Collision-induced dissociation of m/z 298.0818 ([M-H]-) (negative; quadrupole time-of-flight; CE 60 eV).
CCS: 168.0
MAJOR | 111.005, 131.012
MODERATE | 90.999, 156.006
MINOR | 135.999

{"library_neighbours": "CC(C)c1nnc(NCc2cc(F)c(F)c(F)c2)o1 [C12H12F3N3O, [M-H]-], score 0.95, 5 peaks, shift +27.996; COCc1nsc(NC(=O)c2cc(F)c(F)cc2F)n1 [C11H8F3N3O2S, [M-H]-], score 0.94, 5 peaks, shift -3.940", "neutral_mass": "299.0882", "candidate_formulas": "C13H12F3N3O2 (+3.1 ppm), C12H23Cl2NOS (+4.5 ppm), C18H15ClFN (+4.6 ppm), C10H19ClFN3O2S (+6.8 ppm), C8H15F2N5O3S (+9.1 ppm); 39 CHNOPSFCl formulas within 10 ppm", "formula": "C13H12F3N3O2", "smiles": "Fc1cc(CNc2nnc(C3CCCO3)o2)cc(F)c1F"}
